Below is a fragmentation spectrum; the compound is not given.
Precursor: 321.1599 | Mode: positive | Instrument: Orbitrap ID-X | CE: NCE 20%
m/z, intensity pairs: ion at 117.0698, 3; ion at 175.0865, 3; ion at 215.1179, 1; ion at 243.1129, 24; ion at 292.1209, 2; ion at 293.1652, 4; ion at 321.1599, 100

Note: [M+H]+ assumed; M = 321.1599 - 1.0073 = 320.1526 Da.
5 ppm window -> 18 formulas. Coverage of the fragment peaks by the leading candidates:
C11H22FN6O2P +0.1 ppm, 93%
C20H20N2O2 +0.5 ppm, 100%
C10H18F2N8O2 +1.7 ppm, 93%
C17H21FN2O3 -3.1 ppm, 85%
Looks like C20H20N2O2 is the answer: fragments fit, +0.5 ppm, RDBE 12.
Product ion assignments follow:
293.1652 C19H21N2O+, loss of carbon monoxide (CO)
243.1129 C14H15N2O2+, loss of benzene (C6H6)
Fragment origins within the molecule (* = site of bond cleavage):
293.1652 *CCCN(*)c1ccc(NC(=O)C2(c3ccccc3)CC2)cc1
243.1129 *C1(C(=O)Nc2ccc(N3CCCC3=O)cc2)CC1
ID: C1CC(=O)N(c2ccc(NC(=O)C3(c4ccccc4)CC3)cc2)C1  FORMULA: C20H20N2O2
